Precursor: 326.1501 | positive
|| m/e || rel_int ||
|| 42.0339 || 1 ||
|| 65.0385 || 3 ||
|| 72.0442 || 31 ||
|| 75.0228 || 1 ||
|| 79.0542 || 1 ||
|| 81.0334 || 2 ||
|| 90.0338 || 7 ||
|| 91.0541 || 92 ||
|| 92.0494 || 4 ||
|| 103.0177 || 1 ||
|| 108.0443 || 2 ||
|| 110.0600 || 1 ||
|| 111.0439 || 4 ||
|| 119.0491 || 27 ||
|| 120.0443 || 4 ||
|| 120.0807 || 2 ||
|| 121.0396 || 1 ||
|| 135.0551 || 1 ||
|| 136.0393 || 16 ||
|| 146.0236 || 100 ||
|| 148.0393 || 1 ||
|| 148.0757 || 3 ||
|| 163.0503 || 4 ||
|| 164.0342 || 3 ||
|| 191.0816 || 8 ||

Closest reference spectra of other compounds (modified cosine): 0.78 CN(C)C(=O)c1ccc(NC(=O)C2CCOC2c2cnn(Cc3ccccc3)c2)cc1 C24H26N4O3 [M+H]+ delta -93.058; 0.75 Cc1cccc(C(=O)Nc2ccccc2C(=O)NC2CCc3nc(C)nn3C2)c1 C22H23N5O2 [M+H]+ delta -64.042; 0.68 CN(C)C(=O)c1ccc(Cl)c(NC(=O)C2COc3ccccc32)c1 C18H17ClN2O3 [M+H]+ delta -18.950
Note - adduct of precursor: [M+H]+
Neutral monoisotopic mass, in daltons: 325.1426
Formula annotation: C18H19N3O3
Formula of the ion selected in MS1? C18H20N3O3+
Functional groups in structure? amide, urea, benzene ring
Canonical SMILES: CN(C)C(=O)c1cccc(NC(=O)NC2COc3ccccc32)c1
Instrument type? Orbitrap ID-X
Energy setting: 60% (normalized)
